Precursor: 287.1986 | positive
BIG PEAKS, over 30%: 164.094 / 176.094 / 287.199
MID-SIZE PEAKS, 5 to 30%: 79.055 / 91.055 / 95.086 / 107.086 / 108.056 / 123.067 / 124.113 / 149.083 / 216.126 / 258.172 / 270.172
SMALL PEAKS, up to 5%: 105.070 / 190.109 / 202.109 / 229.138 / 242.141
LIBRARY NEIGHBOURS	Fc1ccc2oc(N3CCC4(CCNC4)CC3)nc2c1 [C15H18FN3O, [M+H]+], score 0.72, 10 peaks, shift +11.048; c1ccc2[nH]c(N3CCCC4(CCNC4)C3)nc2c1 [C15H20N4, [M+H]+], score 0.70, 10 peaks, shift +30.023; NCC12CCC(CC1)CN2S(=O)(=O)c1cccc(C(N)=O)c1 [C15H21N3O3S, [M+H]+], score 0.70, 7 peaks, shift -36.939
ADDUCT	[M+H]+
CANDIDATE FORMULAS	C15H22N6 (+2.5 ppm), C14H27ClN4 (-3.8 ppm), C9H24F2N6O2 (-5.4 ppm), C14H26N2O4 (+7.2 ppm); 9 CHNOPSFCl formulas within 10 ppm
FORMULA	C15H22N6
RDBE	8
SMILES	Cc1cc(N2CC3CCCC3(CN)C2)n2nc(C)nc2n1
INSTRUMENT	Bruker timsTOF Pro 2
COLLISION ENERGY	40 eV
CCS	171.3
